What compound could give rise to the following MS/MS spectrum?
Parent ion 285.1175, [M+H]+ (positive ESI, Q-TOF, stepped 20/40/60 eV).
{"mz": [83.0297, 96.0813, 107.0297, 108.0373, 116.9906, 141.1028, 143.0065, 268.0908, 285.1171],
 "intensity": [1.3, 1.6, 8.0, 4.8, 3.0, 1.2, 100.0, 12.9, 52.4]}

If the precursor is [M+H]+, then M = 285.1175 - 1.0073 = 284.1102 Da.
Of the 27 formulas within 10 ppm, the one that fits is C14H18ClFN2O (+3.7 ppm, RDBE 6).
Sub-formulas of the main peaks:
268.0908 C14H16ClFNO+, loss of ammonia (H3N)
143.0065 C7H5ClF+, loss of C7H14N2O
108.0373 C7H5F+, loss of C7H14ClN2O
107.0297 C7H4F+, loss of C7H15ClN2O
Possible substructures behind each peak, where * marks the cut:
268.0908 *C(=O)CC1CCCN(Cc2ccc(Cl)cc2F)C1
143.0065 *Cc1ccc(Cl)cc1F
108.0373 *Cc1ccc(*)cc1F
107.0297 *Cc1ccc(*)cc1F
What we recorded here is 2-{1-[(4-chloro-2-fluorophenyl)methyl]piperidin-3-yl}acetamide, with formula C14H18ClFN2O and SMILES NC(=O)CC1CCCN(Cc2ccc(Cl)cc2F)C1.
